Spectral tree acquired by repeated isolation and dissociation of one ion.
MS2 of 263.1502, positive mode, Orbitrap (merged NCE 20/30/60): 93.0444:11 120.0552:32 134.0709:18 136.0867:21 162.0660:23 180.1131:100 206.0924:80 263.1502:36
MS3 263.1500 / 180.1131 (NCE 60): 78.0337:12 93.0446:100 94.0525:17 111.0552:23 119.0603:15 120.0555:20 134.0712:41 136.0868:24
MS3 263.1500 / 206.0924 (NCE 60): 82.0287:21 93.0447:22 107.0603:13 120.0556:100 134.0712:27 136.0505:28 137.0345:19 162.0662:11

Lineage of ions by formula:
C13H19N4O2+, minus C4H5NO gives C9H14N3O+
C13H19N4O2+, minus C3H7N gives C10H12N3O2+
By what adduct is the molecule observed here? [M+H]+
Anyone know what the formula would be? C13H18N4O2
Proposed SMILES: O=C(Nc1cccnc1N1CCOCC1)NC1CC1
Name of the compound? 3-cyclopropyl-1-[2-(morpholin-4-yl)pyridin-3-yl]urea
